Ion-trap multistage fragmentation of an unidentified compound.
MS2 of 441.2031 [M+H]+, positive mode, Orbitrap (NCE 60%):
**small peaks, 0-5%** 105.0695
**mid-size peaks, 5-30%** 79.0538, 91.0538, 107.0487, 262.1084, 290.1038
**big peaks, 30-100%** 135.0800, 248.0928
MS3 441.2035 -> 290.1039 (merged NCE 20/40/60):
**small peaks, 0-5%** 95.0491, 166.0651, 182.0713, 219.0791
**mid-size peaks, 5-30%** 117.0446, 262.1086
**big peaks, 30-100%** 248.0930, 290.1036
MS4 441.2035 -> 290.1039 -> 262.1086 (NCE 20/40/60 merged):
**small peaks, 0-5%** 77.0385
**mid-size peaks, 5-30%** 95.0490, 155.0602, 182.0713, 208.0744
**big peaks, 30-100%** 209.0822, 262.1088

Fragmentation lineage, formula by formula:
C25H25N6O2+ -(C9H13NO)-> C16H12N5O+ -(CO)-> C15H12N5+
Formula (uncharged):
C25H24N6O2
Structure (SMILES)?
CCOc1cccc(CNC(=O)CCc2nnc3c4cc(-c5ccccc5)nn4ccn23)c1
